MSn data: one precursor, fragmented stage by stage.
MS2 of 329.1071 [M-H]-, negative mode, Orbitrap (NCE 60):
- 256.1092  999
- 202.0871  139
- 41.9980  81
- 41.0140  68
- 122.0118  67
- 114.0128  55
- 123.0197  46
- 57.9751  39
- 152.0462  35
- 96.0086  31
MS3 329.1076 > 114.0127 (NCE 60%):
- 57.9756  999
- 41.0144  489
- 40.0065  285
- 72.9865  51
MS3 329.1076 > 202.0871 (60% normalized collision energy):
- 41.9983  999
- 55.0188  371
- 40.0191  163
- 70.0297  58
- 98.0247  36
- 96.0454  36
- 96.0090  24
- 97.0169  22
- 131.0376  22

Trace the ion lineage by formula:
C16H17N4O2S- -(C13H13NO2)-> C3H4N3S-
C16H17N4O2S- -(C4H5N3S)-> C12H12NO2-
{"formula": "C16H18N4O2S", "smiles": "Cc1nnc(NC(=O)C2CC(=O)N(C(C)c3ccccc3)C2)s1"}
